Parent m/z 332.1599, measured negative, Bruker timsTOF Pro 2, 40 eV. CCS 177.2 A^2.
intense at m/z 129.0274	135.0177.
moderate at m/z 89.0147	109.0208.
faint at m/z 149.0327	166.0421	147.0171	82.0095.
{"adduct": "[M-H]-", "formula": "C15H22F3N3O2", "groups": "amide, alcohol, pyrazole, trifluoromethyl", "smiles": "CC(O)(CNC(=O)Cn1ccc(C(F)(F)F)n1)C1CCCCC1"}
